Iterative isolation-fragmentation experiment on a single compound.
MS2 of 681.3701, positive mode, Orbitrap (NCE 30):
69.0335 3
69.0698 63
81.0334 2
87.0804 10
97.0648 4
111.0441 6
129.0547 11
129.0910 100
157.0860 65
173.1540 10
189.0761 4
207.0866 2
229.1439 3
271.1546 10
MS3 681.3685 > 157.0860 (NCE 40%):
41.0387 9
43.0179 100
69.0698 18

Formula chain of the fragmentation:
C32H57O15+ -(C24H44O12)-> C8H13O3+
Q: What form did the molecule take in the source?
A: [M+H]+
Q: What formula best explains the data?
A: C32H56O15
Q: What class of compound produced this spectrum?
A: Organic acids and derivatives > Peptidomimetics > Depsipeptides
Q: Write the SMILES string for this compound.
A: CCC(C)C(OC(=O)C(OC(=O)C(OC(=O)C(OC(C)=O)C(C)CC)C(C)CC)C(C)CC)C(=O)OCC(O)C(O)C(O)C(O)CO
